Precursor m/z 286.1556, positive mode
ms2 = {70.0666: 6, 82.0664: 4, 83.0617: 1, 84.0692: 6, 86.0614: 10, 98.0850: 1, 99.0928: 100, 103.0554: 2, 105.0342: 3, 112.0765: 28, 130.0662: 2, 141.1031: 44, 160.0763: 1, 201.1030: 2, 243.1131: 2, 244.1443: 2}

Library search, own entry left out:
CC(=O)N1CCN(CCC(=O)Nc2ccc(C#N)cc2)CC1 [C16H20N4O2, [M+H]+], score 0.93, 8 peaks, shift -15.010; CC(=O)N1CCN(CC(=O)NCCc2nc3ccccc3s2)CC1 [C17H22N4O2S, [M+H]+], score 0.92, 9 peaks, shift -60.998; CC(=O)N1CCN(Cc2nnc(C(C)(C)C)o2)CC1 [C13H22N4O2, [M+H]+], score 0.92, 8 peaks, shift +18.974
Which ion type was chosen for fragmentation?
[M+H]+
Neutral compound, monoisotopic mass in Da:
285.1477
Write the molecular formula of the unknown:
C16H19N3O2
Calculated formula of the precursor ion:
C16H20N3O2+
Annotate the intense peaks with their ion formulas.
141.1031 C7H13N2O+, 112.0765 C6H10NO+, 99.0928 C5H11N2+, 86.0614 C4H8NO+, 84.0692 C4H8N2+, 82.0664 C5H8N+, 70.0666 C4H8N+
Compound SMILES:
CC(=O)N1CCN(Cc2cc(-c3ccccc3)on2)CC1
MS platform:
Bruker timsTOF Pro 2
Which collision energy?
40 eV
CCS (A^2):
173.5
